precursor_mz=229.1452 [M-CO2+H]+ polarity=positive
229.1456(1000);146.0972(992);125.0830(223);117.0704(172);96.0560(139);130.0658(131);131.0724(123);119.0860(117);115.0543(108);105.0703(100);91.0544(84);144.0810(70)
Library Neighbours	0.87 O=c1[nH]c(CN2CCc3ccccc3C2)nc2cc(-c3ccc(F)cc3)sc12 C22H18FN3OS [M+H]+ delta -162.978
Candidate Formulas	C14H16N4O2 (+1.6 ppm), C10H21FO7 (+2.3 ppm), C8H18F2N4O4 (-6.8 ppm); 20 CHNOPSFCl formulas within 10 ppm
Formula	C14H16N4O2
Fragments	146.0972 C10H12N+, 130.0658 C9H8N+, 125.0830 C5H9N4+, 117.0704 C9H9+, 96.0560 C4H6N3+
Smiles	Cc1n[nH]c(CN2Cc3ccccc3C(C(=O)O)C2)n1
Instrument	Bruker timsTOF Pro 2
Collision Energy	20/40/60 eV combined
Ccs	153.0
